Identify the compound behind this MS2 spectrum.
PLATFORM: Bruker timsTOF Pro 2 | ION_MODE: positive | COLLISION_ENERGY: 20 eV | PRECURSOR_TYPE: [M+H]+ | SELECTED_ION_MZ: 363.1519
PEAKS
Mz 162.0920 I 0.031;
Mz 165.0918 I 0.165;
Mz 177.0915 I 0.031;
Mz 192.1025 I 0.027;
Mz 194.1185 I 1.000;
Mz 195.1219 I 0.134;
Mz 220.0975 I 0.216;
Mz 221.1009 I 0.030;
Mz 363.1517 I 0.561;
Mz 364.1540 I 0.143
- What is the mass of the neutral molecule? 362.1442
- Lost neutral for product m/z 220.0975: C7H7F2N
- Neutral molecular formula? C19H20F2N2O3
- Total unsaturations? 10
- Structural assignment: COc1cc2c(cc1OC)CN(C(=O)NCc1cc(F)ccc1F)CC2
- What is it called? N-[(2,5-difluorophenyl)methyl]-6,7-dimethoxy-1,2,3,4-tetrahydroisoquinoline-2-carboxamide
